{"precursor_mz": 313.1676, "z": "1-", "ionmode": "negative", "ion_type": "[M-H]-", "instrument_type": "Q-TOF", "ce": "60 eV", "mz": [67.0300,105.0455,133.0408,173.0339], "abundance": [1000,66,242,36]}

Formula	C17H22N4O2
Smiles	CC(C)CC(=O)Nc1ccc(NC(=O)CCn2cccn2)cc1
